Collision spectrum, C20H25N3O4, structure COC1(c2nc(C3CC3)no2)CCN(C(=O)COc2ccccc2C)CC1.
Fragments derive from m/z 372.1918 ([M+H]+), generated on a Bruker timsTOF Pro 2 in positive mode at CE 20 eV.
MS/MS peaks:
BIG PEAKS (above 30% of base peak): 340.1659; 372.1921
MID-SIZE PEAKS (5-30%): 192.1134; 262.1442; 190.0872; 121.0652; 163.0875; 110.0604; 162.0916; 230.1181
SMALL PEAKS (below 5%): 138.0555; 204.1137; 97.0652
